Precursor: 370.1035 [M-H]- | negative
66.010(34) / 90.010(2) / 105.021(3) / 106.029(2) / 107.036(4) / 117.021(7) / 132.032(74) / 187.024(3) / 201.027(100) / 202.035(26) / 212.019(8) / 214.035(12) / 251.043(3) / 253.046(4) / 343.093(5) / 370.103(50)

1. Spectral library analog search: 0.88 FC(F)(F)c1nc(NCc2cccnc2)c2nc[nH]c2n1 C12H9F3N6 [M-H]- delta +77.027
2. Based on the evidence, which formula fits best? C17H12F3N7
3. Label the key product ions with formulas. 214.035 C7H3F3N5-, 202.035 C6H3F3N5-, 132.032 C5H2N5-
4. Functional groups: benzene ring; imidazole; pyrazole; pyrimidine; trifluoromethyl
5. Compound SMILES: FC(F)(F)c1nc(N2Cc3cnn(-c4ccccc4)c3C2)c2[nH]cnc2n1
6. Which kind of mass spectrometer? Orbitrap ID-X, MSn scans merged into one pseudo-MS2
7. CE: merged NCE 20/40/45/60
